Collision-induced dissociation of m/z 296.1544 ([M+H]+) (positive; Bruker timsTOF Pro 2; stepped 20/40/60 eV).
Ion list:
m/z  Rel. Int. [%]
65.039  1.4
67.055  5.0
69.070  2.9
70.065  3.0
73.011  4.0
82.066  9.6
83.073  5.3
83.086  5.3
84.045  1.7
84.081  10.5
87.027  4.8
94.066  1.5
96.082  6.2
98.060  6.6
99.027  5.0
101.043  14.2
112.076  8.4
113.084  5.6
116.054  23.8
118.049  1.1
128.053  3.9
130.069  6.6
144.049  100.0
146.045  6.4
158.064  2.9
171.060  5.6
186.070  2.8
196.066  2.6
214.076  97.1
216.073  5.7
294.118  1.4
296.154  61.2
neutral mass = 295.1467
formula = C13H21N5OS
smiles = O=C1NCCCCC1Sc1nnnn1C1CCCCC1
